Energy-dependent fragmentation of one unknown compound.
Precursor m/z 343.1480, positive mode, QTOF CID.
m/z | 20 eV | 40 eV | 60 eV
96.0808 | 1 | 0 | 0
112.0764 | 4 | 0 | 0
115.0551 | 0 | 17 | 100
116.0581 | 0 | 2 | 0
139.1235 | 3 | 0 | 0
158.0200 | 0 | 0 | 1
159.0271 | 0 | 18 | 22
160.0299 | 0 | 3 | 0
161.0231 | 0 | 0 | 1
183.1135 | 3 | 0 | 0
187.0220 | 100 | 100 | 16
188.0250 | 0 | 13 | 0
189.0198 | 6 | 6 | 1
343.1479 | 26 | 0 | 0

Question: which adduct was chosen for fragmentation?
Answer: [M+H]+
Question: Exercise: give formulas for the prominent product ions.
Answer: 187.0220 C11H7OS+, 159.0271 C10H7S+
Question: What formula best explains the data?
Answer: C19H22N2O2S
Question: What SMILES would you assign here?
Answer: CCNC(=O)C1CCN(C(=O)c2sccc2-c2ccccc2)CC1
